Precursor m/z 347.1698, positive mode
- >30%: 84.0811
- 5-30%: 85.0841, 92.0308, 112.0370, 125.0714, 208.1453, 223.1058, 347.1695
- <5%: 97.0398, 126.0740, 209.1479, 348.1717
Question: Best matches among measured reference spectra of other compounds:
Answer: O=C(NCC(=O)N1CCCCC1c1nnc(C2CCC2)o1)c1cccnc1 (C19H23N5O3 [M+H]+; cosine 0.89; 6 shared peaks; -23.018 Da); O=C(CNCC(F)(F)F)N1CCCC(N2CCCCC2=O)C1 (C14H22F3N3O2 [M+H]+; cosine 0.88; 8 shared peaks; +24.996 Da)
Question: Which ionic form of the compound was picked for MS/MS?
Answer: [M+H]+
Question: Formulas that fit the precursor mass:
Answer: C19H29Cl2F (-1.5 ppm), C15H21F3N4O2 (+2.5 ppm), C17H22N4O4 (-4.6 ppm), C17H24F2O5 (+9.7 ppm); 57 CHNOPSFCl formulas within 10 ppm
Question: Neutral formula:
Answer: C15H21F3N4O2
Question: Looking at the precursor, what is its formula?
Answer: C15H22F3N4O2+
Question: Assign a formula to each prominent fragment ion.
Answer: 223.1058 C9H14F3N2O+; 125.0714 C6H9N2O+; 112.0370 C3H5F3N+; 97.0398 C4H5N2O+; 92.0308 C3H4F2N+; 84.0811 C5H10N+
Question: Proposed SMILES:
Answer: O=C(CNCC(F)(F)F)N1CCCCC1c1nnc(C2CCC2)o1
Question: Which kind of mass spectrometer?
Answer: Bruker timsTOF Pro 2
Question: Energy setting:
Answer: stepped 20/40/60 eV
Question: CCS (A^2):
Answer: 179.4
